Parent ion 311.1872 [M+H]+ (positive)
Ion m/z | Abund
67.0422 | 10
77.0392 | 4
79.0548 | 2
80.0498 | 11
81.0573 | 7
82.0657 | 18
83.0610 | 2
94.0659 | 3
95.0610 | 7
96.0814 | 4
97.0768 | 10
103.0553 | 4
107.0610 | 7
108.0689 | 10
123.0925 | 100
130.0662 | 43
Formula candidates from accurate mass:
C18H22N4O (+1.8 ppm), C13H22F4N4 (+6.0 ppm), C14H28ClFN2O2 (-7.8 ppm); 24 CHNOPSFCl formulas within 10 ppm
Give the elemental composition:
C18H22N4O
Precursor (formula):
C18H23N4O+
Anyone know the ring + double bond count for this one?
10
What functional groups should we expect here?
amide, benzene ring, indole, pyrazole
Structure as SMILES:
Cc1c(C(C)NC(=O)CCc2c[nH]c3ccccc23)cnn1C
Instrument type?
Bruker timsTOF Pro 2
Energy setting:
60 eV
CCS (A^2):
165.5
